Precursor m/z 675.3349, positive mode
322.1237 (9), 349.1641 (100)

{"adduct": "[2M+Na]+", "formula": "C18H22N4O2", "fragments": "349.1641 C18H22N4NaO2+", "instrument": "Bruker timsTOF Pro 2", "collision_energy": "20/40/60 eV combined", "ccs": "254.7"}
